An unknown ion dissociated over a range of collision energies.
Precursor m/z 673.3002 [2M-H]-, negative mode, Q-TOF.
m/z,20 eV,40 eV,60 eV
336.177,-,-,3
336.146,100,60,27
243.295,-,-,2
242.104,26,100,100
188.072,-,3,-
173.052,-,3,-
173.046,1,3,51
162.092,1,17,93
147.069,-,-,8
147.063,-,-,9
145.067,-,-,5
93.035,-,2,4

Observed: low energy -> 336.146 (C18H18N5O2-) base peak; high energy -> 242.104 (C12H12N5O-) base peak.
Product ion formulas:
336.146 C18H18N5O2-; 242.104 C12H12N5O-; 173.046 C8H5N4O-; 162.092 C10H12NO-
Which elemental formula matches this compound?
C18H19N5O2
Name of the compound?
2-(4-hydroxyphenyl)-N-{2-methyl-[1,2,4]triazolo[1,5-a]pyridin-6-yl}pyrrolidine-1-carboxamide
Write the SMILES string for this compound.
Cc1nc2ccc(NC(=O)N3CCCC3c3ccc(O)cc3)cn2n1
